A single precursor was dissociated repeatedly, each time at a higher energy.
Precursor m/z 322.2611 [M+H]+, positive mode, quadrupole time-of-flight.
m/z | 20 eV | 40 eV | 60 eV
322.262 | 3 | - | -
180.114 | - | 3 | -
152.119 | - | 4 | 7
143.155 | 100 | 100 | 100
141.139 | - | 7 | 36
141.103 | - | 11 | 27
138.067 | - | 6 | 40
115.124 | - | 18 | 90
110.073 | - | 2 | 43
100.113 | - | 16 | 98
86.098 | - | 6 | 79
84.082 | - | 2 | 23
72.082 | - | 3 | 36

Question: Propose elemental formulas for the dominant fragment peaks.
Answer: 143.155 C8H19N2+; 141.139 C8H17N2+; 141.103 C7H13N2O+; 138.067 C6H8N3O+; 115.124 C6H15N2+; 110.073 C5H8N3+; 100.113 C6H14N+; 86.098 C5H12N+
Question: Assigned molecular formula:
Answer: C17H31N5O
Question: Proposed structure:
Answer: CCCN1CCCN(C(=O)Nc2c(C)nn(C(C)C)c2C)CC1
Question: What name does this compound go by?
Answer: N-[3,5-dimethyl-1-(propan-2-yl)-1H-pyrazol-4-yl]-4-propyl-1,4-diazepane-1-carboxamide
